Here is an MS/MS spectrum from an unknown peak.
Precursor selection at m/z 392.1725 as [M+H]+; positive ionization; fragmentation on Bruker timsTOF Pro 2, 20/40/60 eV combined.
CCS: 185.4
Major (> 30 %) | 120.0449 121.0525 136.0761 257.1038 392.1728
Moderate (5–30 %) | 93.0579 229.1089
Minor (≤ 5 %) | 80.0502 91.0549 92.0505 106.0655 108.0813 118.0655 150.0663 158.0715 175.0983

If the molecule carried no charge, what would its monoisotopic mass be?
391.1644
Which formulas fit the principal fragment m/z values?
257.1038 C13H13N4O2+, 136.0761 C8H10NO+, 120.0449 C7H6NO+
m/z 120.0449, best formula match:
C7H6NO+
How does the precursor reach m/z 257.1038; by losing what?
C8H9NO
Formula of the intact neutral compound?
C21H21N5O3
What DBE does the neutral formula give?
14
Structure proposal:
COc1ccccc1N1CC(C(=O)Nc2cnn(Cc3ccncc3)c2)CC1=O
